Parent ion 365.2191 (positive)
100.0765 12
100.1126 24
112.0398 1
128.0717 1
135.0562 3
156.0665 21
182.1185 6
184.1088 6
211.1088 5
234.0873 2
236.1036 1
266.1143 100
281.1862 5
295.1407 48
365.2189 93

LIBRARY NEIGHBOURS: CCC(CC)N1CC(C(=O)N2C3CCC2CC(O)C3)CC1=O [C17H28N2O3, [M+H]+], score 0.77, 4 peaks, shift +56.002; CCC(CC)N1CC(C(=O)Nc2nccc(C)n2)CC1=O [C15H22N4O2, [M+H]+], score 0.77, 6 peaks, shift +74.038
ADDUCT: [M+H]+
CANDIDATE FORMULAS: C11H25F5N8 (-1.1 ppm), C18H28N4O4 (+2.1 ppm), C16H33FN4S2 (-3.4 ppm), C12H29N8O3P (+4.9 ppm); 35 CHNOPSFCl formulas within 10 ppm
FORMULA: C18H28N4O4
PRECURSOR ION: C18H29N4O4+
SMILES: C1C(C(=O)N2CC(OC)CC2c2nnc(C)o2)CC(=O)N1C(CC)CC
INSTRUMENT: Bruker timsTOF Pro 2
COLLISION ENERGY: 20 eV
CCS: 183.1
